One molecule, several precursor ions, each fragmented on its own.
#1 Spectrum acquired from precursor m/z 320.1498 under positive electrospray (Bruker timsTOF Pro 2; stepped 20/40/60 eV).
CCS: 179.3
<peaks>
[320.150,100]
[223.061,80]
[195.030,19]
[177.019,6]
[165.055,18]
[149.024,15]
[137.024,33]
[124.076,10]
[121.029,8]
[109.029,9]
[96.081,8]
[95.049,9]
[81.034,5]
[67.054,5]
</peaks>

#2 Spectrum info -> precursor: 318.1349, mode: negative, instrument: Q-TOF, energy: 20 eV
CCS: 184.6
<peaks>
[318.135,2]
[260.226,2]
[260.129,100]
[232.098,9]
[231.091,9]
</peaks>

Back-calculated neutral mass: 319.1425 from 320.1498 as [M+H]+, 319.1422 from 318.1349 as [M-H]-.
{"formula": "C17H21NO5", "fragments": "from the [M+H]+ precursor, 223.061 C11H11O5+, 195.030 C9H7O5+, 165.055 C9H9O3+, 149.024 C8H5O3+, 137.024 C7H5O3+", "name": "2-[2-ethoxy-4-(4-methylidenepiperidine-1-carbonyl)phenoxy]acetic acid", "smiles": "C=C1CCN(C(=O)c2ccc(OCC(=O)O)c(OCC)c2)CC1"}
